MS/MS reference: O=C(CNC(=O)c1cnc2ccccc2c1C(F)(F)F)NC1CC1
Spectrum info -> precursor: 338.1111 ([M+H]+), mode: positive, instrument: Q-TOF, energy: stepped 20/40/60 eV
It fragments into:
224.032	100	C11H5F3NO+
196.037	59	C10H5F3N+
253.059	36	C12H8F3N2O+
176.031	29
281.054	22	C13H8F3N2O2+
338.112	13	C16H15F3N3O2+
226.047	10	C11H7F3NO+
176.050	10
178.047	9
198.052	8	C10H7F3N+
169.027	5
128.050	3
205.058	3	C11H7F2N2+
233.052	2	C12H7F2N2O+
Ion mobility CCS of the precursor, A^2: 175.9
